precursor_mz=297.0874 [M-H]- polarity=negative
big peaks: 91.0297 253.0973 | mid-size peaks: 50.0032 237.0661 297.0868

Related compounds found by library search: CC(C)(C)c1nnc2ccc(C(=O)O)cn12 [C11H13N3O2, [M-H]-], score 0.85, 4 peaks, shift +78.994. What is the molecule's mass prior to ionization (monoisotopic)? 298.0954. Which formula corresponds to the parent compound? C16H14N2O4. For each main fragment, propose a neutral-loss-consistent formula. 253.0973 C15H13N2O2-; 237.0661 C14H9N2O2-. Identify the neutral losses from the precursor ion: CO2 (carbon dioxide) to 253.0973. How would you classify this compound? Organoheterocyclic compounds > Benzopyrans > 1-benzopyrans. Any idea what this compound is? amlexanox. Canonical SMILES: CC(C)c1ccc2oc3nc(N)c(C(=O)O)cc3c(=O)c2c1. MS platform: Orbitrap ID-X. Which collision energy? merged NCE 20/30/60.
